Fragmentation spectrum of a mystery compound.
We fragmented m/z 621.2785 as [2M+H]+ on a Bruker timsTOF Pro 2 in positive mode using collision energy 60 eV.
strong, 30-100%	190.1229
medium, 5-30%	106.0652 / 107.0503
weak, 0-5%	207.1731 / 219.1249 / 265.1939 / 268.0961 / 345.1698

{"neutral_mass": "310.1351", "formula": "C15H22N2O3S", "smiles": "O=S(=O)(Cc1ccc(NC(=O)C(C)(C)C)cc1)NCC=C", "name": "2,2-dimethyl-N-(4-{[(prop-2-en-1-yl)sulfamoyl]methyl}phenyl)propanamide"}
